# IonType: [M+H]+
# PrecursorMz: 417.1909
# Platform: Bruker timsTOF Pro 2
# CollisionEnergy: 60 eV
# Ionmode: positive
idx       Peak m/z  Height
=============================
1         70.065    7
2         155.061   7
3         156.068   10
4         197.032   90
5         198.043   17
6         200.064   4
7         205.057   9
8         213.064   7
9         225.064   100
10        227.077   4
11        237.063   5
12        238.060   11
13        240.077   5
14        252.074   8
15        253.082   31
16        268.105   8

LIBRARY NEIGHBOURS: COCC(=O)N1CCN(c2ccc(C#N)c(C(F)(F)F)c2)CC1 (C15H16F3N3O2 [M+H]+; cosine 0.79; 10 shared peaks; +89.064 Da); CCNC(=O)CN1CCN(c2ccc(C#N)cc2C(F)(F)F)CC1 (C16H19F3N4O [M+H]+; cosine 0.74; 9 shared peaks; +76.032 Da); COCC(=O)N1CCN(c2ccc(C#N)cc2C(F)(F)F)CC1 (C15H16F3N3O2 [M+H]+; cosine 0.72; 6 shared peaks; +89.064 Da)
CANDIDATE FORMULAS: C22H23F3N4O (+2.9 ppm), C18H38Cl2N2S2 (-4.1 ppm), C18H34F2O4S2 (-7.3 ppm); 133 CHNOPSFCl formulas within 10 ppm
FORMULA: C22H23F3N4O
PRECURSOR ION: C22H24F3N4O+
NAME: 2-{4-[2-cyano-4-(trifluoromethyl)phenyl]piperazin-1-yl}-N-(2,6-dimethylphenyl)acetamide
SMILES: Cc1cccc(C)c1NC(=O)CN1CCN(c2ccc(C(F)(F)F)cc2C#N)CC1
